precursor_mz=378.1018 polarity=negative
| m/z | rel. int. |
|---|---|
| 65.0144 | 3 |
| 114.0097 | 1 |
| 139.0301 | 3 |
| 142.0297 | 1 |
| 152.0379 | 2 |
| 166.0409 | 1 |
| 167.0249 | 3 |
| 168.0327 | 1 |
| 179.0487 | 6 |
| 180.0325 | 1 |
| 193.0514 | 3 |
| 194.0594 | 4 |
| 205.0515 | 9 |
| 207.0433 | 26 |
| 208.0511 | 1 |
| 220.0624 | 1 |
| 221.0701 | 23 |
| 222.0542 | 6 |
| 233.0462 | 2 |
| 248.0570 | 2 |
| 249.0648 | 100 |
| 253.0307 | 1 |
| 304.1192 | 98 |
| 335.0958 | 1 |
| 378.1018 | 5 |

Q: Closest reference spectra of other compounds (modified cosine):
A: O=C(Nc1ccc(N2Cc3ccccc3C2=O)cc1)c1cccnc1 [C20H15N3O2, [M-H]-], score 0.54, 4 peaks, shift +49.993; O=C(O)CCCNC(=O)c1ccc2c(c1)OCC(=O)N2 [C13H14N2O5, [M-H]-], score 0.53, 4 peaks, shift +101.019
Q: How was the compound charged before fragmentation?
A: [M-H]-
Q: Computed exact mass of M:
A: 379.1103
Q: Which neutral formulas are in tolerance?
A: C20H18N3O3P (+1.3 ppm), C19H14FN5O3 (+2.7 ppm), C19H17N5O2S (-3.2 ppm), C10H24F2N5O2PS2 (+3.6 ppm); 63 CHNOPSFCl formulas within 5 ppm
Q: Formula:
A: C19H17N5O2S
Q: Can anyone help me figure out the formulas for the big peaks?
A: 205.0515 C12H5N4-
Q: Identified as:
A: BAY 60-6583
Q: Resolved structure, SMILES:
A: N#Cc1c(N)nc(SCC(N)=O)c(C#N)c1-c1ccc(OCC2CC2)cc1
Q: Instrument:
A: Orbitrap ID-X, MSn scans merged into one pseudo-MS2
Q: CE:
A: stepped or merged NCE 20/30/40/60
